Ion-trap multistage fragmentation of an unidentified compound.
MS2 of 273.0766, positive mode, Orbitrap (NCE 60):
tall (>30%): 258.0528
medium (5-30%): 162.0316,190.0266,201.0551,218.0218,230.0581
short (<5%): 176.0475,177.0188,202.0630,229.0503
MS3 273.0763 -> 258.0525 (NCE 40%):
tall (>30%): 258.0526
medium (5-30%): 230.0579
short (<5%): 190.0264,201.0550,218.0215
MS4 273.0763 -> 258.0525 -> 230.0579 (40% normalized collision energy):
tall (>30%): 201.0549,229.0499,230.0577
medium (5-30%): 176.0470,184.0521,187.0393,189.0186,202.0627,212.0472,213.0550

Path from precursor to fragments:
C15H13O5+ -(CH3)-> C14H10O5+ -(CO)-> C13H10O4+
Identify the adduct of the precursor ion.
[M+H-H2O]+
Molecular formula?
C15H14O6
Give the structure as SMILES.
COc1cc(O)cc2cc3c(c(O)c12)C(=O)CC(C)(O)O3
Substance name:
O8-Demethylfonsecin B
source_family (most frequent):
Trichocomaceae
